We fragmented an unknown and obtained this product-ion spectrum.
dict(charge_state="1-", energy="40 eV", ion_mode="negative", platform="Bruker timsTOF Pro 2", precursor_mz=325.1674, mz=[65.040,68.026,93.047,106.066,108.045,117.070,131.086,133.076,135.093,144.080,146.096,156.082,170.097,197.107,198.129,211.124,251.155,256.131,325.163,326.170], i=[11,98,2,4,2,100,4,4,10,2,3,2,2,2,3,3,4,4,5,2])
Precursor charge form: [M-H]-
Neutral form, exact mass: 326.1743
Write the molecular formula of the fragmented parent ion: C18H21N4O2-
Major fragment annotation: 131.086 C10H11-; 117.070 C9H9-; 106.066 C7H8N-; 68.026 C2H2N3-; 65.040 C5H5-
Any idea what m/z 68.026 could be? C2H2N3-
The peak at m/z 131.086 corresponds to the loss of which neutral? C8H10N4O2
Which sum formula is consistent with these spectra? C18H22N4O2
Equivalents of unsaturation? 10
Q: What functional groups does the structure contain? carboxylic acid; secondary amine; benzene ring
Structure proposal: c1cc(CNC2CC(C(=O)O)CC2n2ccnn2)ccc1C1CC1
